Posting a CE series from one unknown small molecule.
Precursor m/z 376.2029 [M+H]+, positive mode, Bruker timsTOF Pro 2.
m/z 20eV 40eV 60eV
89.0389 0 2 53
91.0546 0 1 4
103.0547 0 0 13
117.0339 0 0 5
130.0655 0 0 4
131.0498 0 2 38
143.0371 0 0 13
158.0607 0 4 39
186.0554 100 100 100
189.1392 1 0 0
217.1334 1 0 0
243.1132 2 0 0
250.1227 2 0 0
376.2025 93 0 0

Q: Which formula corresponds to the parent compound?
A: C23H25N3O2
Q: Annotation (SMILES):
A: Cn1cc(C(=O)N2CCCN(Cc3ccccc3)CC2)c2ccccc2c1=O
